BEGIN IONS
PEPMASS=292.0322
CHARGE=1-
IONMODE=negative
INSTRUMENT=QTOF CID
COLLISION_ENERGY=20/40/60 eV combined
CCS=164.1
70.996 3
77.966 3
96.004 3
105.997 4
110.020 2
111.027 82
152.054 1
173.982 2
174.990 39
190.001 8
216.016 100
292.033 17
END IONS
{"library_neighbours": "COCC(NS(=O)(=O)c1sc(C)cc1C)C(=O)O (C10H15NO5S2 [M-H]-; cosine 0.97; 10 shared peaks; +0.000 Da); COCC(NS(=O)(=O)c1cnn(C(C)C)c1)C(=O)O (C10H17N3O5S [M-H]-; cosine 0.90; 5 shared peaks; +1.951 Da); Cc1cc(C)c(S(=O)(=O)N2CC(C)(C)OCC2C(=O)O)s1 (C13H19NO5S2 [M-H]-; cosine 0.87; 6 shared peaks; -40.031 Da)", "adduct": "[M-H]-", "formula": "C10H15NO5S2", "fragments": "216.016 C8H10NO2S2-; 174.990 C6H7O2S2-; 111.027 C6H7S-", "smiles": "COCC(NS(=O)(=O)c1cc(C)c(C)s1)C(=O)O"}
